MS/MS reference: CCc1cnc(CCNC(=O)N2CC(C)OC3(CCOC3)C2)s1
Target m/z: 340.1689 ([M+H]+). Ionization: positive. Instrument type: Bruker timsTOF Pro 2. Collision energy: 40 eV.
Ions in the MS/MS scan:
S > 30 % at m/z 183.0593 [C8H11N2OS+], 140.0533 [C7H10NS+].
M 5–30 % at m/z 185.0561.
W ≤ 5 % at m/z 158.1181 [C8H16NO2+], 142.0495 [C6H8NO3+], 127.0455 [C6H9NS+], 125.0295 [C6H7NS+], 101.0599 [C5H9O2+], 88.0759 [C4H10NO+], 87.0268.
